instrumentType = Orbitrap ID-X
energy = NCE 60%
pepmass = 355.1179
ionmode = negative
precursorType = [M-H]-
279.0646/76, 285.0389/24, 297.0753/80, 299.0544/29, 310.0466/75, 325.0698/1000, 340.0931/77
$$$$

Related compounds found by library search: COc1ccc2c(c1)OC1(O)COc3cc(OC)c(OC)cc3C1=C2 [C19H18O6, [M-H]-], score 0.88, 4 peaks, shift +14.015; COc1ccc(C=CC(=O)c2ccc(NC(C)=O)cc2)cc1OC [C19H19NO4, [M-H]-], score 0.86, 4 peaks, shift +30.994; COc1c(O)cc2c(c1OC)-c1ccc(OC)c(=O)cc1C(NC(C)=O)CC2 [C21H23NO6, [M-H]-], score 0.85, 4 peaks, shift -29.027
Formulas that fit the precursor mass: C15H27Cl2FN2S (-1.2 ppm), C20H20O6 (-2.3 ppm), C12H22ClFN4O5 (-3.1 ppm); 45 CHNOPSFCl formulas within 5 ppm
What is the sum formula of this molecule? C20H20O6
Top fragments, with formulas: 340.0931 C19H16O6-; 325.0698 C18H13O6-; 310.0466 C17H10O6-; 297.0753 C17H13O5-; 279.0646 C17H11O4-
